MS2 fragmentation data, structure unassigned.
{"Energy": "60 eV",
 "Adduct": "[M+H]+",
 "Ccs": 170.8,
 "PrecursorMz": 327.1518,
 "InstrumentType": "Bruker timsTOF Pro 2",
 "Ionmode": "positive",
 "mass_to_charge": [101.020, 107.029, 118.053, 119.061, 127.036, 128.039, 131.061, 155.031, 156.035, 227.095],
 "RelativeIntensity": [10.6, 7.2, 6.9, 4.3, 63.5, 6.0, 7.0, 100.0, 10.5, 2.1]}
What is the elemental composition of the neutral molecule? C16H20F2N2O3
What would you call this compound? 1-(2,4-difluoro-5-methylbenzoyl)-2-(methoxymethyl)-N-methylpyrrolidine-2-carboxamide
Canonical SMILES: CNC(=O)C1(COC)CCCN1C(=O)c1cc(C)c(F)cc1F
